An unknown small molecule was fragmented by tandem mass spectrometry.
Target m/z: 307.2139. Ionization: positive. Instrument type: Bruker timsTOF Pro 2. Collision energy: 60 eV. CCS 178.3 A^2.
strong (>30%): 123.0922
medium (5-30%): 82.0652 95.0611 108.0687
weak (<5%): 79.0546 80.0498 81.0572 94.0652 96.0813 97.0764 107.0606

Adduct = [M+H]+
Formula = C16H26N4O2
Smiles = C1CN(Cc2cn(C)nc2CC)CCN1C(=O)C1CCCO1
Name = 1-[(3-ethyl-1-methyl-1H-pyrazol-4-yl)methyl]-4-(oxolane-2-carbonyl)piperazine
